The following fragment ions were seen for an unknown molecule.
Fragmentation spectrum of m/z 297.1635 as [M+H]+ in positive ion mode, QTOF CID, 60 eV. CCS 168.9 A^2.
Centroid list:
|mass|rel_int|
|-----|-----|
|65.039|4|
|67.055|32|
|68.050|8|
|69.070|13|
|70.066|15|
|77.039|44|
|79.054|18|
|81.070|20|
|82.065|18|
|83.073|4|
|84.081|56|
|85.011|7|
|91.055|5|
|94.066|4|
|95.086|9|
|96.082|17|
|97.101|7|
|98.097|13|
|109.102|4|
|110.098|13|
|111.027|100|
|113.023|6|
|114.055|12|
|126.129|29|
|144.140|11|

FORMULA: C15H24N2O2S
SMILES: C(C)C1(CO)CCN(C(=O)NCCc2ccsc2)CC1
